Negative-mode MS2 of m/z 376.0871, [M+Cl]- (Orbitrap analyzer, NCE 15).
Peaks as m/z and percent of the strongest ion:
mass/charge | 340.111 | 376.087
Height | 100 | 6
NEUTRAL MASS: 341.1183
FORMULA: C20H20ClNO2
GROUPS: amide, ketone, benzene ring, aryl chloride
SMILES: CC(=O)c1cccc(NC(=O)C2(c3ccc(Cl)cc3)CCCC2)c1
